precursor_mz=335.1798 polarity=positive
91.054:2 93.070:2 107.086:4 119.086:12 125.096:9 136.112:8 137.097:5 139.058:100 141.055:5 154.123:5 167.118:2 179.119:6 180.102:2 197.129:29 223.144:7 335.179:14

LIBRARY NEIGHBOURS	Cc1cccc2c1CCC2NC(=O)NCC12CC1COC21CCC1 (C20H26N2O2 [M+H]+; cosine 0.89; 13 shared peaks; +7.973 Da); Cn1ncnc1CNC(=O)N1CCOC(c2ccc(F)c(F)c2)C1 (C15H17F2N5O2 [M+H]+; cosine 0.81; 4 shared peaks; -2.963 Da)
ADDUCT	[M+H]+
NEUTRAL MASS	334.1715
FORMULA	C18H26N2O2S
SMILES	Cc1cc(C(C)NC(=O)NCC23CC2COC32CCC2)c(C)s1
INSTRUMENT	Bruker timsTOF Pro 2
COLLISION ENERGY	20 eV
CCS	179.9
